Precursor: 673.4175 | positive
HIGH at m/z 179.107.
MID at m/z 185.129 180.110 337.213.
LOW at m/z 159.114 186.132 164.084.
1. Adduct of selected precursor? [2M+H]+
2. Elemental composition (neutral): C18H28N2O4
3. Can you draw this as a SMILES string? O=C(NC1CCC(O)CC1)NC(C)c1cc(OC)c(OC)cc1C
4. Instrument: Bruker timsTOF Pro 2
5. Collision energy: 40 eV
6. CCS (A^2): 267.2
